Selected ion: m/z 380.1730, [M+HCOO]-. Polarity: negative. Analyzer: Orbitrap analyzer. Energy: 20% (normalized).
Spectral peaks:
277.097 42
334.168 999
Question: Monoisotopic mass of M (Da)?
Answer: 335.1746
Question: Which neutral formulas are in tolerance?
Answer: C19H21N5O (+0.6 ppm), C16H30FNOS2 (-1.5 ppm), C19H29NS2 (+2.0 ppm), C17H26N3O2P (-4.4 ppm), C14H21F4N5 (+4.4 ppm); 14 CHNOPSFCl formulas within 5 ppm
Question: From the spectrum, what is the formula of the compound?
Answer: C19H21N5O
Question: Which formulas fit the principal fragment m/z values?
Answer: 334.168 C19H20N5O-
Question: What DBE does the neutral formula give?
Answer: 12
Question: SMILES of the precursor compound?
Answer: CC(C)(C)C(NC(=O)c1ccnc(-n2cncn2)c1)c1ccccc1
